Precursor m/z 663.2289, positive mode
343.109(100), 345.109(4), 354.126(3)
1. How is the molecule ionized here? [2M+Na]+
2. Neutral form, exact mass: 320.1195
3. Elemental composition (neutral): C16H20N2O3S
4. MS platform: Bruker timsTOF Pro 2
5. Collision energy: 40 eV
6. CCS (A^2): 244.9
